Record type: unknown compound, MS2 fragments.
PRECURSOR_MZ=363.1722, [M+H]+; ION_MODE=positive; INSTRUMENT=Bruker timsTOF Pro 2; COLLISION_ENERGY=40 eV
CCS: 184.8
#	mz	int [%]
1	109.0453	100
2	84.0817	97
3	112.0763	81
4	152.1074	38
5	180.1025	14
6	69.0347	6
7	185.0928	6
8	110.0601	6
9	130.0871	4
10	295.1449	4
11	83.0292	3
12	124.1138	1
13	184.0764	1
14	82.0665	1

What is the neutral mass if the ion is [M+H]+? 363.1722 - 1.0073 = 362.1649 Da.
Formula: C19H23FN2O4, +2.0 ppm, RDBE 9 (one of 76 candidates at 10 ppm).
MS2 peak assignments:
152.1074 C9H14NO+, loss of C10H10FNO3
130.0871 C6H12NO2+, loss of C13H12FNO2
112.0763 C6H10NO+, loss of C13H14FNO3
110.0601 C6H8NO+, loss of C13H16FNO3
109.0453 C7H6F+, loss of C12H18N2O4; fluorobenzyl
84.0817 C5H10N+, loss of C14H14FNO4; tetrahydropyridinium (piperidine type)
69.0347 C4H5O+, loss of C15H19FN2O3
Q: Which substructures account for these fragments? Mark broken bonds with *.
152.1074 *C1CCCN(C(=O)C2CC2)C1
109.0453 *Cc1ccc(F)cc1
84.0817 *C1CCCN(*)C1
69.0347 *C(=O)C1CC1
This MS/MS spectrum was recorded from O=C(C1CCCN(C(=O)C2CC2)C1)N(CC(=O)O)Cc1ccc(F)cc1, which has the formula C19H23FN2O4.
